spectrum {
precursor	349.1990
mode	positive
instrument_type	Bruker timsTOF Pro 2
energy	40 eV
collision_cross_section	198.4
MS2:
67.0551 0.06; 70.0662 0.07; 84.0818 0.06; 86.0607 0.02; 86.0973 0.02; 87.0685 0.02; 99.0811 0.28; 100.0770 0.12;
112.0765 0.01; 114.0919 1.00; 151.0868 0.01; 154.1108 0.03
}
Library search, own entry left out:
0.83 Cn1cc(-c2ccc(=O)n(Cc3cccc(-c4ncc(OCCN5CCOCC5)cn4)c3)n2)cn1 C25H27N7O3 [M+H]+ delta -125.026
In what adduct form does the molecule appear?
[M+H]+
Deduce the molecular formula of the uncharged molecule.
C16H24N6O3
Annotate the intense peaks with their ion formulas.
114.0919 C6H12NO+, 100.0770 C5H10NO+, 99.0811 C6H11O+, 70.0662 C4H8N+, 67.0551 C5H7+
Key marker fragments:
100.0770 = methylene-morpholinium
What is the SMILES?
COC1(c2noc(-c3cn(CCN4CCOCC4)nn3)n2)CCCC1
Which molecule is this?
4-(2-{4-[3-(1-methoxycyclopentyl)-1,2,4-oxadiazol-5-yl]-1H-1,2,3-triazol-1-yl}ethyl)morpholine
